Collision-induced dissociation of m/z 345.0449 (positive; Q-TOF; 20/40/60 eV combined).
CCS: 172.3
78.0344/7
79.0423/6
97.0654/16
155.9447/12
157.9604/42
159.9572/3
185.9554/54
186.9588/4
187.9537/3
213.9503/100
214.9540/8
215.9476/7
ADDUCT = [M+H]+
FORMULA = C13H17BrN2O4
FRAGMENTS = 213.9503 C7H5BrNO2+; 185.9554 C6H5BrNO+; 157.9604 C5H5BrN+; 155.9447 C5H3BrN+; 97.0654 C6H9O+; 79.0423 C5H5N+; 78.0344 C5H4N+
SMILES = CC1OCCC1(O)CNC(=O)Cn1cc(Br)ccc1=O
